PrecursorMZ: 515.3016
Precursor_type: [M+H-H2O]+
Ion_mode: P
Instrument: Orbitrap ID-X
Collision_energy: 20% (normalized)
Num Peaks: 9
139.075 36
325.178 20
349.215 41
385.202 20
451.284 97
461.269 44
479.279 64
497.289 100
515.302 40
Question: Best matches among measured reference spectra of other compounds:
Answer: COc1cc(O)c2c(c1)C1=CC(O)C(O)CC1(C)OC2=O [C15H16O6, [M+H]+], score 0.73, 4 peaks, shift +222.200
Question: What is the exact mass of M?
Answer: 532.3036
Question: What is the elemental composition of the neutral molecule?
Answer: C30H44O8
Question: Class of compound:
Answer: Prenol lipids
Question: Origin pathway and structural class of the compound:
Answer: Terpenoids / Triterpenoids / Lanostane, Tirucallane and Euphane triterpenoids
Question: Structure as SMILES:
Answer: CC(CC(=O)CC(C)C1CC(=O)C2(C)C3=C(C(=O)C(O)C12C)C1(C)CCC(O)C(C)(C)C1CC3O)C(=O)O
Question: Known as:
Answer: Ganoderic Acid G
Question: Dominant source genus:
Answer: Ganoderma
